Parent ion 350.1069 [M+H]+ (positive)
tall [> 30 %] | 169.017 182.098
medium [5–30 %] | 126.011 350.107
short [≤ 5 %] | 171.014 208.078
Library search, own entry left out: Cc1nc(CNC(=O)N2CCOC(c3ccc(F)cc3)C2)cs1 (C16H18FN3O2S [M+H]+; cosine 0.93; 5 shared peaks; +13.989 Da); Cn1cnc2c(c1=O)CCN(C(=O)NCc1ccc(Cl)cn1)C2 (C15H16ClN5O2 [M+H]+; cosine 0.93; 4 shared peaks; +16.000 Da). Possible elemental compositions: C10H16F5N5OS (+0.1 ppm), C17H17ClFN3O2 (+0.8 ppm), C10H13F6N5O2 (+6.5 ppm), C13H12F5N5O (+9.8 ppm); 82 CHNOPSFCl formulas within 10 ppm. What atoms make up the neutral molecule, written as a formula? C17H17ClFN3O2. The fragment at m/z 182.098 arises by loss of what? C7H5ClN2O. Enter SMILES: O=C(NCc1ccc(Cl)cn1)N1CCOC(c2cccc(F)c2)C1. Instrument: Bruker timsTOF Pro 2. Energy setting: 20 eV. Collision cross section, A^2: 181.5.
